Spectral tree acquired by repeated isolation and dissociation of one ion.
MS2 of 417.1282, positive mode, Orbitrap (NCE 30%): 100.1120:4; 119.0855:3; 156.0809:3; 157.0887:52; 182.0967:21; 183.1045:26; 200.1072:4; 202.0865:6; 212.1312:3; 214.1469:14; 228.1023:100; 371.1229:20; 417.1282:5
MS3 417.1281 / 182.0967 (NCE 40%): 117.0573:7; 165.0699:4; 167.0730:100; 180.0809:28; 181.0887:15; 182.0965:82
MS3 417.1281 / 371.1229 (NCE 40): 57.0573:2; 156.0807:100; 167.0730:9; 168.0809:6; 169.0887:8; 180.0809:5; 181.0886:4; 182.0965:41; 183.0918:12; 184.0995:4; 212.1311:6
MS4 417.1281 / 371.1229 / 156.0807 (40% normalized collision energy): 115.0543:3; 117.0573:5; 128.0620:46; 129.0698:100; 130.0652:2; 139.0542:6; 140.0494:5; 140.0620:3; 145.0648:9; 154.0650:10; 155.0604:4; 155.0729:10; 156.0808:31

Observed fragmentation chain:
C21H22FN2O4S+, minus C8H10FNO4S gives C13H12N+
C21H22FN2O4S+, minus CH2O2 gives C20H20FN2O2S+, minus C9H10FNO2S gives C11H10N+
Identify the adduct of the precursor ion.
[M+H]+
Formula:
C21H21FN2O4S
Predicted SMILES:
CN(C1CCc2c(CC(=O)O)c3ccccc3n2C1)S(=O)(=O)c1ccc(F)cc1
